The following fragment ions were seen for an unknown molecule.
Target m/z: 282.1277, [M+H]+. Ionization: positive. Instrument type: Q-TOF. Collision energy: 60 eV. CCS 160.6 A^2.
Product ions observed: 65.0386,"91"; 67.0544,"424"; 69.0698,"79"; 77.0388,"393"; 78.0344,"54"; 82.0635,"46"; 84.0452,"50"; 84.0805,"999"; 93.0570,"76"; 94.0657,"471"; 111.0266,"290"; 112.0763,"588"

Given [M+H]+, one obtains M = 282.1277 - 1.0073 = 281.1204 Da.
Even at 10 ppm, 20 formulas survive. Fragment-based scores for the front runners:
C13H19N3O2S +2.2 ppm, 100%
C8H14F3N7O -2.7 ppm, 92%
C18H16FNO -4.2 ppm, 92%
C15H17F2NO2 -8.2 ppm, 100%
Although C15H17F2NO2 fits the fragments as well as C13H19N3O2S does, the formula is C13H19N3O2S (+2.2 ppm, RDBE 6).
Main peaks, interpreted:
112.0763 C6H10NO+, loss of C7H10N2OS
111.0266 C6H7S+, loss of C7H13N3O2
94.0657 C6H8N+, loss of C7H12N2O2S
93.0570 C6H7N+, loss of C7H13N2O2S
84.0805 C5H10N+, loss of C8H10N2O2S; tetrahydropyridinium (piperidine type)
77.0388 C6H5+, loss of C7H15N3O2S
69.0698 C5H9+, loss of C8H11N3O2S
67.0544 C5H7+, loss of C8H13N3O2S
65.0386 C5H5+, loss of C8H15N3O2S
Assign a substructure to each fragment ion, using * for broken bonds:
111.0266 *CCc1cccs1
84.0805 *C1CCN(*)CC1
Structure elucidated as NC(=O)C1CCN(C(=O)NCCc2cccs2)CC1; its formula is C13H19N3O2S.
